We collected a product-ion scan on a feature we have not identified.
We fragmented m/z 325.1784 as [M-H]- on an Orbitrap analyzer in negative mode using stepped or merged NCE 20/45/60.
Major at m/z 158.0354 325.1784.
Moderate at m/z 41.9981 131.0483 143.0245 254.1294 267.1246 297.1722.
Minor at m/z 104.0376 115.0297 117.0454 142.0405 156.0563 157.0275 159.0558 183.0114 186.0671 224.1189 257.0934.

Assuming [M-H]-, subtracting the adduct gives 325.1784 + 1.0073 = 326.1857 Da for the neutral.
Tolerance 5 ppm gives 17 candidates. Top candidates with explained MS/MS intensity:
C9H24ClFN10 -0.4 ppm, 84%
C17H22N6O +0.5 ppm, 90%
C16H26F4O2 -3.7 ppm, 66%
Since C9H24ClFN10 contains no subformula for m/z 41.9981, and C17H22N6O yields CNO-, the latter is preferred.
Best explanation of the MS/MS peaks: C17H22N6O (+0.5 ppm, RDBE 10).
With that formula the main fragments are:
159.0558 C9H7N2O-, loss of C8H14N4
115.0297 C7H3N2-, loss of C10H18N4O
41.9981 CNO-, loss of C16H21N5; cyanate
The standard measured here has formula C17H22N6O and structure CCn1nnnc1-c1cccc(NC(=O)N2CCC(C3CC3)C2)c1.
Can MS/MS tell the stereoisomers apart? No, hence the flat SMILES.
